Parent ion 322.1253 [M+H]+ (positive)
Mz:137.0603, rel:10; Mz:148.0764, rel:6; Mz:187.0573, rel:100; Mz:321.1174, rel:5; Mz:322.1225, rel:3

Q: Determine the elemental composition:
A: C17H17F2NO3
Q: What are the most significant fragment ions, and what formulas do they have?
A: 321.1174 C17H17F2NO3+, 187.0573 C9H9F2O2+
Q: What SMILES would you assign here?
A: COc1cc(CN2CCOc3ccccc32)ccc1OC(F)F
Q: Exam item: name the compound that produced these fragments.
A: 4-{[4-(difluoromethoxy)-3-methoxyphenyl]methyl}-3,4-dihydro-2H-1,4-benzoxazine
Q: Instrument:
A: Bruker timsTOF Pro 2
Q: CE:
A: 20 eV
Q: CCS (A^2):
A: 177.6
